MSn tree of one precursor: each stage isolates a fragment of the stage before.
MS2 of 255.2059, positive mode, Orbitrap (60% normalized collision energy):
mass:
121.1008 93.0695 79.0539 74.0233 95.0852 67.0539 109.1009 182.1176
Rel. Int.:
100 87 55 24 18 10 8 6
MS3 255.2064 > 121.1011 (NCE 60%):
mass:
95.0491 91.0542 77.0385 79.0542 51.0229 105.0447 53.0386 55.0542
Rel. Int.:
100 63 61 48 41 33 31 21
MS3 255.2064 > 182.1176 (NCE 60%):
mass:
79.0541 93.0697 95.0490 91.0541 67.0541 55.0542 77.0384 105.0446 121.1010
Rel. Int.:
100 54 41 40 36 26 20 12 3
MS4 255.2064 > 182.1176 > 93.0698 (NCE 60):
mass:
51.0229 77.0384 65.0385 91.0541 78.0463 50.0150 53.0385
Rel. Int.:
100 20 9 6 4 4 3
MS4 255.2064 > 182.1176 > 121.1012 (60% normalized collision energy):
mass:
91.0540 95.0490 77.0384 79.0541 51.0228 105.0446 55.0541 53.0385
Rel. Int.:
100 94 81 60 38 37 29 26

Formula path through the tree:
C14H27N2O2+ -(C5H14N2O2)-> C9H13+
C14H27N2O2+ -(C4H11N)-> C10H16NO2+ -(C3H7NO2)-> C7H9+
C14H27N2O2+ -(C4H11N)-> C10H16NO2+ -(CH3NO2)-> C9H13+
- Which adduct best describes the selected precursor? [M+H]+
- Neutral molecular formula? C14H26N2O2
- Tentative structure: CC(C)(C)OC(=O)NCC12CCC(N)(CC1)CC2
